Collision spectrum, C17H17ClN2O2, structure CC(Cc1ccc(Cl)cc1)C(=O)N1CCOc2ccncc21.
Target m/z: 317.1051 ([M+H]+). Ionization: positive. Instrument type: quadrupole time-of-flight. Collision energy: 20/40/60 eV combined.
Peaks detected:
mass/charge | 95.0369 | 125.0158 | 135.0558 | 136.0631 | 137.0715 | 317.1057
Relative intensity | 25 | 29 | 13 | 13 | 81 | 100
ion | - | C7H6Cl+ | C7H7N2O+ | C7H8N2O+ | C7H9N2O+ | C17H18ClN2O2+
CCS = 169.7
